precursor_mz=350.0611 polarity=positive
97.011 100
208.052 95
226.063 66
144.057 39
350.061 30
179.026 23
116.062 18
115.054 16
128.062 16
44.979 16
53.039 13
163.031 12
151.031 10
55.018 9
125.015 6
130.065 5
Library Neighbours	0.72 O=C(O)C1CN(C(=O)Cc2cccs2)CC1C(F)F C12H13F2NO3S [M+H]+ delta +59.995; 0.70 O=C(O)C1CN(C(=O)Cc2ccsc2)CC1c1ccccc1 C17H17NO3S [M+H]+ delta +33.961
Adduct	[M+H]+
Formula	C17H16ClNO3S
Precursor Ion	C17H17ClNO3S+
Fragments	226.063 C11H13ClNO2+; 208.052 C11H11ClNO+; 179.026 C10H8ClO+; 116.062 C9H8+; 97.011 C5H5S+
Diagnostic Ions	125.015 = chlorobenzyl
Smiles	O=C(O)C1CN(C(=O)Cc2ccsc2)CC1c1ccc(Cl)cc1
Instrument	Orbitrap ID-X, MSn scans merged into one pseudo-MS2
Collision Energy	NCE 20/30/40/60 merged
